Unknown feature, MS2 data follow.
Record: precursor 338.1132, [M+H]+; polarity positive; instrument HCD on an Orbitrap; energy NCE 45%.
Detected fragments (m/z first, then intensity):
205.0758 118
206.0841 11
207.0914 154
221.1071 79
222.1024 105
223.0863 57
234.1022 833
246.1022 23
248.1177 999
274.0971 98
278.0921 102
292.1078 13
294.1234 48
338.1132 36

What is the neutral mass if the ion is [M+H]+? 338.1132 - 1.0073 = 337.1059 Da.
The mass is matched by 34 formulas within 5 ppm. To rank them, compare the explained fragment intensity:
C10H16F5N3O4 -0.5 ppm, 100%
C18H15N3O4 -1.0 ppm, 100%
C9H17FN7O4P -1.3 ppm, 100%
Parsimony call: C18H15N3O4 (-1.0 ppm, RDBE 13) beats C10H16F5N3O4, which covers the fragments equally but needs more heteroatom kinds.
Assign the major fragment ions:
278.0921 C16H12N3O2+, loss of acetic acid (C2H4O2)
274.0971 C17H12N3O+, loss of CH4O3
248.1177 C16H14N3+, loss of C2H2O4
234.1022 C15H12N3+, loss of C3H4O4
222.1024 C14H12N3+, loss of C4H4O4
207.0914 C14H11N2+, loss of C4H5NO4
205.0758 C14H9N2+, loss of C4H7NO4
Here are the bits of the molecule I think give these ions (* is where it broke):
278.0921 *C(Nc1nc(-c2ccccc2)nc2ccccc12)C(=O)O
248.1177 *CC(*)Nc1nc(-c2ccccc2)nc2ccccc12
234.1022 *C(*)Nc1nc(-c2ccccc2)nc2ccccc12
222.1024 *Nc1nc(-c2ccccc2)nc2ccccc12
Candidate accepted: O=C(O)CC(Nc1nc(-c2ccccc2)nc2ccccc12)C(=O)O, C18H15N3O4.
